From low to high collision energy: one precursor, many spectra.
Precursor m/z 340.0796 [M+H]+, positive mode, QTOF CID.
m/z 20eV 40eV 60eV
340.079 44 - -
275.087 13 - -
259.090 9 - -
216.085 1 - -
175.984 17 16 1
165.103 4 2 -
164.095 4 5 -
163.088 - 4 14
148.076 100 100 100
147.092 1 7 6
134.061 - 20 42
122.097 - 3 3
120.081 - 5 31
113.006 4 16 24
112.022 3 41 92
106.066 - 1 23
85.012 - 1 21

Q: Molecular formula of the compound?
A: C14H17N3O3S2
Q: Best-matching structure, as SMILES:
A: CN(C)c1ccc(C(=O)NCc2ccc(S(N)(=O)=O)s2)cc1
Q: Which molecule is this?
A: 4-(dimethylamino)-N-[(5-sulfamoylthiophen-2-yl)methyl]benzamide
